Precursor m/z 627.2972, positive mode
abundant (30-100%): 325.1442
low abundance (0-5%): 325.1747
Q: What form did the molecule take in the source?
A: [2M+Na]+
Q: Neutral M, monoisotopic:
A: 302.1543
Q: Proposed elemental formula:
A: C16H19FN4O
Q: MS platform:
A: Bruker timsTOF Pro 2
Q: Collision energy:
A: 60 eV
Q: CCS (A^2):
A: 269.1
